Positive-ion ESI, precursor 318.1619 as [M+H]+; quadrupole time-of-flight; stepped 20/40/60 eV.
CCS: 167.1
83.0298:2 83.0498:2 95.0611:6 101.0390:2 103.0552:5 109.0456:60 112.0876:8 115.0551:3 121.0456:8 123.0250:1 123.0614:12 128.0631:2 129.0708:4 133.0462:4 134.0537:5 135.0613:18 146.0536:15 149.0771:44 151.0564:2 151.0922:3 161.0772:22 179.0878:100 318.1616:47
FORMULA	C17H20FN3O2
DIAGNOSTIC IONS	109.0456 = fluorobenzyl
GROUPS	amide, benzene ring, pyrazole, aryl fluoride
NAME	4-(3-fluorophenyl)-N-[2-(1H-pyrazol-4-yl)ethyl]oxane-4-carboxamide
SMILES	O=C(NCCc1cn[nH]c1)C1(c2cccc(F)c2)CCOCC1
